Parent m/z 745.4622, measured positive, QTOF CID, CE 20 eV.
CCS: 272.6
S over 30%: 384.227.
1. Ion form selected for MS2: [2M+Na]+
2. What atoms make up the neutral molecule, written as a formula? C20H31N3O3
3. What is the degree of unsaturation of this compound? 7
